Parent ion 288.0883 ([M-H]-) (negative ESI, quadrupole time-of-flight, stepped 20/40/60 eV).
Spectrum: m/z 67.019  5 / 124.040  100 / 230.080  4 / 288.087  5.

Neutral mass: 289.0950
Q: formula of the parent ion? C15H14NO5-
Assign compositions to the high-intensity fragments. 124.040 C6H6NO2-, 67.019 C4H3O-
Can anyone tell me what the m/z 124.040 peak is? C6H6NO2-
Mass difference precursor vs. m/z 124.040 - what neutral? C9H8O3
What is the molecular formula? C15H15NO5
RDBE: 9
Structural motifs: carboxylic acid, amide, benzene ring, furan
SMILES: C(c1ccc(OCC(=O)O)cc1)N(C)C(=O)c1ccoc1
Can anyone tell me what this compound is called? 2-(4-{[1-(furan-3-yl)-N-methylformamido]methyl}phenoxy)acetic acid
